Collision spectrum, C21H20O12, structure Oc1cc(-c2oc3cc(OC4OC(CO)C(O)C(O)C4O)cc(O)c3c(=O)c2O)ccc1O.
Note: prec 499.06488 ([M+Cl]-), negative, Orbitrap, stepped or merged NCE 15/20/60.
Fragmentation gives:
m/e | relative abundance | annotation
463.08767 | 453 | C21H19O12-
301.03529 | 999 | C15H9O7-
300.02747 | 303 | C15H8O7-
178.99828 | 37 | 
175.00282 | 79 | C9H3O4-
151.00308 | 406 | C7H3O4-
121.02908 | 68 | 
107.01349 | 37 | C6H3O2-
